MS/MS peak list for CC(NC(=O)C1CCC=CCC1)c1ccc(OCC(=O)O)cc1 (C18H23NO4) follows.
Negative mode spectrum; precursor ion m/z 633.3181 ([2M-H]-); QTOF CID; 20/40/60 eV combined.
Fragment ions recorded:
strong (>30%): 119.050 316.156
medium (5-30%): 138.092 258.150
